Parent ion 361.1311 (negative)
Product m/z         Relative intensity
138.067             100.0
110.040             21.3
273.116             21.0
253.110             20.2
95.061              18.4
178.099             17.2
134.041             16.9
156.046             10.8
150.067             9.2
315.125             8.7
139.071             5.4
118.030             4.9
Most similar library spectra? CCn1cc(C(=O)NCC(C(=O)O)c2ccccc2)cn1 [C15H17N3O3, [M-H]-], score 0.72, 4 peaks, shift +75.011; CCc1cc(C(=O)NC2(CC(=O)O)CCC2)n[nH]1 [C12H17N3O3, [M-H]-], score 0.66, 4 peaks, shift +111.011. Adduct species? [M+HCOO]-. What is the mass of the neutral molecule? 316.1336. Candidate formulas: C19H16N4O (+1.5 ppm), C11H17F5N4O (+2.0 ppm), C16H17FN4O2 (-2.1 ppm), C13H21ClN4O3 (+8.5 ppm); 46 CHNOPSFCl formulas within 10 ppm. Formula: C16H17FN4O2. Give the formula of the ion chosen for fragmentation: C17H18FN4O4-. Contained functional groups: amide; lactam; benzene ring; pyrazole; aryl fluoride. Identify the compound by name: N-[1-(2-fluorophenyl)-5-oxopyrrolidin-3-yl]-1,3-dimethyl-1H-pyrazole-4-carboxamide. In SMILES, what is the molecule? Cc1nn(C)cc1C(=O)NC1CC(=O)N(c2ccccc2F)C1. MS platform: Bruker timsTOF Pro 2. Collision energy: 40 eV. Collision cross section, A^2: 188.1.
